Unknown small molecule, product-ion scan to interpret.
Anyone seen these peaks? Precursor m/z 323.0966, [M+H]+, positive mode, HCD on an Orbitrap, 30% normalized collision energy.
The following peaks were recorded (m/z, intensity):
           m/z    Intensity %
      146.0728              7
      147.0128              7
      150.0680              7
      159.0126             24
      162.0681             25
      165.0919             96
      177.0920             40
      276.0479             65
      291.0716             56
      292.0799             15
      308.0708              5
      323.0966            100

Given [M+H]+, one obtains M = 323.0966 - 1.0073 = 322.0893 Da.
Formula: C16H16ClFN2O2, +2.8 ppm, RDBE 9 (one of 34 candidates at 5 ppm).
Diagnostic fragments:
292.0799 C15H14ClFN2O+, loss of CH3O
291.0716 C15H13ClFN2O+, loss of methanol (CH4O)
276.0479 C14H10ClFN2O+, loss of C2H7O
177.0920 C11H13O2+, loss of C5H4ClFN2
165.0919 C10H13O2+, loss of C6H4ClFN2
159.0126 C6H5ClFN2+, loss of C10H12O2
147.0128 C5H5ClFN2+, loss of C11H12O2
Fragment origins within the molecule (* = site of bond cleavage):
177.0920 *CCc1cc(OC)c(OC)cc1C*
147.0128 *N(*)c1ncc(Cl)cc1F
Hit: 2-(5-chloro-3-fluoropyridin-2-yl)-6,7-dimethoxy-1,2,3,4-tetrahydroisoquinoline, C16H16ClFN2O2, COc1cc2c(cc1OC)CN(c1ncc(Cl)cc1F)CC2
